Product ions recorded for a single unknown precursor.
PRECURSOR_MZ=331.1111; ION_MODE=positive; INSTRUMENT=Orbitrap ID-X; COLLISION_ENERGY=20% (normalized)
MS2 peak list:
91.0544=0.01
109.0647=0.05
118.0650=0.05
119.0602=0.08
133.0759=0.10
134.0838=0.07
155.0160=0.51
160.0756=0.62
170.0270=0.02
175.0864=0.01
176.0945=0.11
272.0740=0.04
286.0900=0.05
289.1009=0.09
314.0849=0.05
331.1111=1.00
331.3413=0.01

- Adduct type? [M+H]+
- Suggest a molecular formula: C17H18N2O3S
- Suggested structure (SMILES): Cc1ccc(S(=O)(=O)NC2CC(=O)N(c3ccccc3)C2)cc1
